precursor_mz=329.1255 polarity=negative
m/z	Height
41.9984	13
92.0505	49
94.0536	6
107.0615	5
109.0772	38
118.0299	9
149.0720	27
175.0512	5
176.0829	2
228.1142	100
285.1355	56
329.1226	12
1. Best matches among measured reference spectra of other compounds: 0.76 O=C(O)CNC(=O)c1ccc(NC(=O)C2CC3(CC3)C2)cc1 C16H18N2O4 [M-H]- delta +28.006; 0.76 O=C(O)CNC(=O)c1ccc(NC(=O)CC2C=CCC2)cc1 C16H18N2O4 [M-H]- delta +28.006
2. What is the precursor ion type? [M-H]-
3. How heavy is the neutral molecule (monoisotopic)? 330.1328
4. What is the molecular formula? C16H18N4O4
5. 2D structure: Cc1nn(C)c(C)c1C(=O)Nc1ccc(C(=O)NCC(=O)O)cc1
6. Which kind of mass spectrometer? Orbitrap ID-X, MSn scans merged into one pseudo-MS2
7. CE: NCE 20/30/40/60 merged
